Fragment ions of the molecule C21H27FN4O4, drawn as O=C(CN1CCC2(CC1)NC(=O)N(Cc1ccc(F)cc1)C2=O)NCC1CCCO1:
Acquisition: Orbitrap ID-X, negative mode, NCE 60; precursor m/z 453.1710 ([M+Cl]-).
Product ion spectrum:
mz:41.9979 ab:100; mz:223.1435 ab:42; mz:231.0928 ab:39; mz:260.0826 ab:34; mz:288.1140 ab:83; mz:417.1912 ab:42
